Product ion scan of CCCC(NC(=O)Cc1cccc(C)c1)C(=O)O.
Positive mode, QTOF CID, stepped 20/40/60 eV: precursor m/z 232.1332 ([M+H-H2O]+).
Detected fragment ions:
77.039:18[C6H5+] 79.054:13[C6H7+] 103.054:9[C8H7+] 105.070:100[C8H9+] 232.134:6[C14H18NO2+]
